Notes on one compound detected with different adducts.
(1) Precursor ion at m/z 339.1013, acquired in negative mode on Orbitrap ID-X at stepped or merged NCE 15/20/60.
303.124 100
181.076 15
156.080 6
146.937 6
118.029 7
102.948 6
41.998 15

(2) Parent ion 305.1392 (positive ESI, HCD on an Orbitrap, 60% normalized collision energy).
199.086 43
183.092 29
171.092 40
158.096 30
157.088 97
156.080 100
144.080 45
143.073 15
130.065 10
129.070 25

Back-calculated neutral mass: 304.1319 from 339.1013 as [M+Cl]-; 304.1319 from 305.1392 as [M+H]+.
{"formula": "C18H16N4O", "fragments": "from the [M+Cl]- precursor, 303.124 C18H15N4O-, 181.076 C12H9N2-, 156.080 C11H10N-, 41.998 CNO-", "smiles": "Cc1ccc2nc(C)c(C(=O)NN=Cc3cccnc3)cc2c1", "name": "2,6-dimethyl-N'-(3-pyridinylmethylene)-3-quinolinecarbohydrazide"}
